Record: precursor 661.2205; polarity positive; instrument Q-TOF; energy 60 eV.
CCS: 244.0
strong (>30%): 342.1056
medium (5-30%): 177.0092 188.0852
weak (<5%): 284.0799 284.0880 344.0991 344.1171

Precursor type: [2M+Na]+
Neutral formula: C16H18FN3OS
What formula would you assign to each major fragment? 177.0092 C6H6N2NaOS+
Can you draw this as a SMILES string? C1CC1N(Cc1ccccc1F)C(=O)NCc1csc(C)n1
